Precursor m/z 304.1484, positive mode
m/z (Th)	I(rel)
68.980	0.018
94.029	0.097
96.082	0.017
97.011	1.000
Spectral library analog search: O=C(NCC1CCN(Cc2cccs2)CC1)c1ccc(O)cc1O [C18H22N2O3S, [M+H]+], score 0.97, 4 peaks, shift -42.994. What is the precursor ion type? [M+H]+. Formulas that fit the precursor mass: C16H21N3OS (+1.9 ppm), C15H26ClNOS (-4.1 ppm), C10H23F2N3O3S (-5.6 ppm), C11H21F4N3S (+6.2 ppm), C8H20ClF2N7O (+8.3 ppm); 28 CHNOPSFCl formulas within 10 ppm. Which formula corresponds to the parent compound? C16H21N3OS. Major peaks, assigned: 97.011 C5H5S+; 94.029 C5H4NO+. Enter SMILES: O=C(NCC1CCN(Cc2cccs2)CC1)c1cc[nH]c1. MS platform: Bruker timsTOF Pro 2. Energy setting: 60 eV. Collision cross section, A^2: 170.0.
